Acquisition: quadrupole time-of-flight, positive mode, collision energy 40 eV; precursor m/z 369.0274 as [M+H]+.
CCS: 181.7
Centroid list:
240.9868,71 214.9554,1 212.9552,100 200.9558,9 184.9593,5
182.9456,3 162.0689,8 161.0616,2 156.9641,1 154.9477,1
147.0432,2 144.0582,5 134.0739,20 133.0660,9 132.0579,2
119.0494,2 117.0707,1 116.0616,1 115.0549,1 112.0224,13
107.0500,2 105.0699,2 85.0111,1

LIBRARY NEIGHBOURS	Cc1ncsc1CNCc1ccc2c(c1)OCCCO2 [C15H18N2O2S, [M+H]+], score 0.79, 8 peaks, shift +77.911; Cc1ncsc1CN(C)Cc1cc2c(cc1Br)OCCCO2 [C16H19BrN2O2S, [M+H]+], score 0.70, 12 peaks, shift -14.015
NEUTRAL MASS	368.0194
FORMULA	C15H17BrN2O2S
SMILES	C(NCc1scnc1C)c1cc(Br)c2c(c1)OCCCO2
NAME	[(9-bromo-3,4-dihydro-2H-1,5-benzodioxepin-7-yl)methyl][(4-methyl-1,3-thiazol-5-yl)methyl]amine
